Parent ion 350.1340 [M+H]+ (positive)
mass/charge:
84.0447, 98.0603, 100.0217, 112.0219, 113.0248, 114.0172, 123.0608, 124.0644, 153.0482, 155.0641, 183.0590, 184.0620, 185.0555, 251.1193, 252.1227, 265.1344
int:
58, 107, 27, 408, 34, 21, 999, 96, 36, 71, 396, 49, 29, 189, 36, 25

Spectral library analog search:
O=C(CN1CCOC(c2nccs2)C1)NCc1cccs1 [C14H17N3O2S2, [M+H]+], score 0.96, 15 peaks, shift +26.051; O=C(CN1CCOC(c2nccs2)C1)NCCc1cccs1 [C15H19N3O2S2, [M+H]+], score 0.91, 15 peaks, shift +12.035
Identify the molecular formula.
C17H20FN3O2S
Major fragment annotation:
251.1193 C13H16FN2O2+; 183.0590 C8H11N2OS+; 123.0608 C8H8F+; 112.0219 C5H6NS+; 98.0603 C5H8NO+
Enter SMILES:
Cc1cc(CNC(=O)CN2CCOC(c3nccs3)C2)ccc1F
Which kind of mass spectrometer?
Bruker timsTOF Pro 2
Energy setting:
40 eV
CCS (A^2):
184.9
